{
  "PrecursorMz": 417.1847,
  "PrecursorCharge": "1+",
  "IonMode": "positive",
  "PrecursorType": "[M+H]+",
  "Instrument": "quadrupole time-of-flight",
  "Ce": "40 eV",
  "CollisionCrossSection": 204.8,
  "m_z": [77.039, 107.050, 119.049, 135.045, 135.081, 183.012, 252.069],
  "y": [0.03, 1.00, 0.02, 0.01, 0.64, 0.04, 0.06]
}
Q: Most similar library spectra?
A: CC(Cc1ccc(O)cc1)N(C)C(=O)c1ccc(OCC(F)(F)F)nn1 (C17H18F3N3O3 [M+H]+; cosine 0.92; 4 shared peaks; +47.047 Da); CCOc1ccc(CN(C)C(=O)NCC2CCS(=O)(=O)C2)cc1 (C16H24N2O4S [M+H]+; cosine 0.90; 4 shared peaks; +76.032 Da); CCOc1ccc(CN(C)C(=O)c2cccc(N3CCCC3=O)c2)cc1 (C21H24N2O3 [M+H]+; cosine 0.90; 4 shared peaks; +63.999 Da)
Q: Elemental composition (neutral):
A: C22H28N2O4S
Q: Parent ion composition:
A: C22H29N2O4S+
Q: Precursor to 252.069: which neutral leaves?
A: C10H15NO
Q: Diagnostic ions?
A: 107.050 = hydroxybenzyl; 77.039 = phenyl
Q: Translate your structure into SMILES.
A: CCOc1ccc(CN(C)C(=O)c2cc(S(=O)(=O)N3CCCC3)ccc2C)cc1
